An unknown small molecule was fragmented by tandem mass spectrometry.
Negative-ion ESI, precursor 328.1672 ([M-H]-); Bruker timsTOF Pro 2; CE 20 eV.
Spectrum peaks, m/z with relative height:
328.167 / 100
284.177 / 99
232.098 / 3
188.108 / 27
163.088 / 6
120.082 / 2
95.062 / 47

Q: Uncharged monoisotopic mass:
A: 329.1739
Q: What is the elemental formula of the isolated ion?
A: C18H22N3O3-
Q: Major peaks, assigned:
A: 284.177 C17H22N3O-; 188.108 C12H14NO-; 95.062 C5H7N2-
Q: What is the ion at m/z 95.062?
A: C5H7N2-
Q: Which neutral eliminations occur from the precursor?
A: CO2 (carbon dioxide) to 284.177
Q: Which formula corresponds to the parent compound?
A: C18H23N3O3
Q: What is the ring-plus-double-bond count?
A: 9
Q: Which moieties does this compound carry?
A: carboxylic acid, amide, benzene ring, pyrazole
Q: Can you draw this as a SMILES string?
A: Cc1cc(C)n(C(C)CC(=O)Nc2cc(C(=O)O)c(C)cc2C)n1
